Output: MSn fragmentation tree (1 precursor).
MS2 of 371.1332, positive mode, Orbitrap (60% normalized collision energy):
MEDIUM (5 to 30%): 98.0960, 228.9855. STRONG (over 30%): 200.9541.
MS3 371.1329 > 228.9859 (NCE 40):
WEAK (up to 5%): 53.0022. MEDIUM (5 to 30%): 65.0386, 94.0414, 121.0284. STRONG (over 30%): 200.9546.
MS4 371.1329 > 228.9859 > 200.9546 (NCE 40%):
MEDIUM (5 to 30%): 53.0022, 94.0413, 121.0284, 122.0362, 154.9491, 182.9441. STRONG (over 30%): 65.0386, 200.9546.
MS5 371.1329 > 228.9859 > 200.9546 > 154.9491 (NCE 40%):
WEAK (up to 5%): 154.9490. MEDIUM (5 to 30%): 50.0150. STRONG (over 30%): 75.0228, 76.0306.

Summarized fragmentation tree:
C17H28BrN2O2+ -(C8H18N2)-> C9H10BrO2+ -(C2H4)-> C7H6BrO2+ -(CH2O2)-> C6H4Br+
- What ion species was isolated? [M+H]+
- Which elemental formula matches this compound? C17H27BrN2O2
- Proposed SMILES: CCOc1cc(CNCC2CCNCC2)cc(Br)c1OCC
